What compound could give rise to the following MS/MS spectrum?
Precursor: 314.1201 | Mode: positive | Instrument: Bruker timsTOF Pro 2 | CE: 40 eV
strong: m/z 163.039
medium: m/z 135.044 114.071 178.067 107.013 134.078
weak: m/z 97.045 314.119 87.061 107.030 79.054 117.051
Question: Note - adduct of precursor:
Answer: [M+H]+
Question: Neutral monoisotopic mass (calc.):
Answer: 313.1126
Question: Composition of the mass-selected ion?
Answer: C15H18F2NO4+
Question: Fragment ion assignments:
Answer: 163.039 C9H7O3+, 135.044 C8H7O2+, 114.071 C6H9FN+
Question: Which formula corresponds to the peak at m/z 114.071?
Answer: C6H9FN+
Question: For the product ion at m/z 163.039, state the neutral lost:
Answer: C6H11F2NO
Question: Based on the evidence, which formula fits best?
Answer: C15H17F2NO4
Question: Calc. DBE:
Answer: 7
Question: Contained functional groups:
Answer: amide, alcohol, benzene ring, piperidine
Question: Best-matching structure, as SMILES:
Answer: O=C(c1ccc2c(c1)OCCO2)N1CCC(O)(C(F)F)CC1
